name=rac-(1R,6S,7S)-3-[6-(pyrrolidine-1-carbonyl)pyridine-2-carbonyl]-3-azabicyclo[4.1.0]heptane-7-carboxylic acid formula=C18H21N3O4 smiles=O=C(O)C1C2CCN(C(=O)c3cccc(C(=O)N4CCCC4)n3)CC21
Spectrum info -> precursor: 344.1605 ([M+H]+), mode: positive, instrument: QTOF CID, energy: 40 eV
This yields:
>30%: 106.029 [C6H4NO+], 175.087 [C10H11N2O+]
5-30%: 70.065 [C4H8N+], 78.034 [C5H4N+], 147.092 [C9H11N2+], 177.101 [C10H13N2O+], 203.081 [C11H11N2O2+], 232.108 [C12H14N3O2+], 266.129 [C16H16N3O+], 284.140 [C16H18N3O2+]
<5%: 79.054 [C6H7+], 107.050 [C7H7O+], 108.045 [C6H6NO+], 122.023 [C6H4NO2+], 147.055 [C8H7N2O+], 185.071 [C11H9N2O+], 187.087 [C11H11N2O+], 220.107 [C11H14N3O2+], 256.143 [C15H18N3O+]
